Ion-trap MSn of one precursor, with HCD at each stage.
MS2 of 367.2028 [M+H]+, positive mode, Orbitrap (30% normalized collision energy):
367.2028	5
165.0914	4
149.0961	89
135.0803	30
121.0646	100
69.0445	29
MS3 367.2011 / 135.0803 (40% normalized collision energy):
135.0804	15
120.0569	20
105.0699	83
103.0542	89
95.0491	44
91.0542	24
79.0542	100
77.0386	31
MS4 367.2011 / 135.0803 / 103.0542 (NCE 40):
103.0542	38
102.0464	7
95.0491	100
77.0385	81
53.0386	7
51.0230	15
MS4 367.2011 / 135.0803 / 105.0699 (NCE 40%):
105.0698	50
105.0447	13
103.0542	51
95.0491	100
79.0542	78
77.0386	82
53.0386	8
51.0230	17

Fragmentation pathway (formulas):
C22H27N2O3+, minus C13H16N2O2 gives C9H11O+, minus CH4O gives C8H7+
C22H27N2O3+, minus C13H16N2O2 gives C9H11O+, minus CH2O gives C8H9+
FORMULA	C22H26N2O3
CLASS	Benzylethers
SMILES	COc1ccc(CCCOC(Cn2ccnc2)c2ccc(OC)cc2)cc1
